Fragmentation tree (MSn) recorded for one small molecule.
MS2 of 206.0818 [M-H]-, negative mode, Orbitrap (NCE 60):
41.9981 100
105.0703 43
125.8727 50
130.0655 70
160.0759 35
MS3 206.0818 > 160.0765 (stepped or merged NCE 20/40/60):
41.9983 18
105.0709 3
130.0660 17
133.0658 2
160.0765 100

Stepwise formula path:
C11H12NO3- -(CH2O2)-> C10H10NO-
FORMULA: C11H13NO3
SMILES: Cc1ccc(C(=O)NCC(=O)O)cc1C
NAME: 3,4-Dimethylhippuric acid
